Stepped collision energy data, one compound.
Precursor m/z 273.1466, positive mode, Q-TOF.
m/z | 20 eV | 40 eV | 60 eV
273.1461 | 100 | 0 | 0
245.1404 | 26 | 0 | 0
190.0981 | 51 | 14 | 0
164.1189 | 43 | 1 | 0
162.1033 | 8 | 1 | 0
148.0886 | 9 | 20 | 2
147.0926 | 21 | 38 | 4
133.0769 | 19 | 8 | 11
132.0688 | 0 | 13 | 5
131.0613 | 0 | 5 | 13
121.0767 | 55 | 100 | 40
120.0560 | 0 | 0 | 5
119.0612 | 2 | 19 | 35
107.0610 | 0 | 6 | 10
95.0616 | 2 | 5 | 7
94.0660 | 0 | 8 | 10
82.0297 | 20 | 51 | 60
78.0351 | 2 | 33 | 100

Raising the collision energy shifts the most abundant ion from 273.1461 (C13H17N6O+) to 78.0351 (C5H4N+).
{"adduct": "[M+H]+", "fragments": "190.0981 C10H12N3O+, 164.1189 C9H14N3+, 148.0886 C8H10N3+, 147.0926 C9H11N2+, 133.0769 C8H9N2+, 132.0688 C8H8N2+, 131.0613 C8H7N2+, 121.0767 C7H9N2+", "formula": "C13H16N6O", "smiles": "Cn1nncc1C(=O)N1CCN(c2ccccn2)CC1"}
